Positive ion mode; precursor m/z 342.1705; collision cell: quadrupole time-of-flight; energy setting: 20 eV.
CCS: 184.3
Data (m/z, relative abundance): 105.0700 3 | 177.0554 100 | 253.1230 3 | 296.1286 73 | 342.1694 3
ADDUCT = [M+H]+
NEUTRAL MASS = 341.1627
CANDIDATE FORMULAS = C20H23NO4 (+1.5 ppm), C10H24FN7O3S (-3.8 ppm), C16H19N7O2 (+9.4 ppm); 41 CHNOPSFCl formulas within 10 ppm
FORMULA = C20H23NO4
FRAGMENTS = 296.1286 C18H18NO3+, 253.1230 C17H17O2+, 177.0554 C10H9O3+
RDBE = 10
SMILES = CCOCc1ccccc1CNC(=O)c1ccc2c(c1)OCCCO2
NAME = N-{[2-(ethoxymethyl)phenyl]methyl}-3,4-dihydro-2H-1,5-benzodioxepine-7-carboxamide
